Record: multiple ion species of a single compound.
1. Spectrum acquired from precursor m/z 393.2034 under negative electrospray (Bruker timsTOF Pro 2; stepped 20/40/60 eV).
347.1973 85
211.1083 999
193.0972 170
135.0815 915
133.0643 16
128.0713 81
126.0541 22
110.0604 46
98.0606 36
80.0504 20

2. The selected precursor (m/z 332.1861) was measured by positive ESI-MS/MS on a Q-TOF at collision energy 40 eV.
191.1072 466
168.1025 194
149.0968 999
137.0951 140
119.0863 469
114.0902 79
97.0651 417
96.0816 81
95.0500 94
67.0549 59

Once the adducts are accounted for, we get 348.2052 from 393.2034 as [M+HCOO]-; 348.2054 from 332.1861 as [M+H-NH3]+.
Q: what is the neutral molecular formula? C19H28N2O4. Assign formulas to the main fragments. from the [M+H-NH3]+ precursor, 191.1072 C12H15O2+, 168.1025 C9H14NO2+, 149.0968 C10H13O+, 119.0863 C9H11+, 97.0651 C6H9O+. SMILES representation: O(CCC(=O)NCC1(C(N)=O)CCOCC1)c1cc(C)cc(C)c1C.
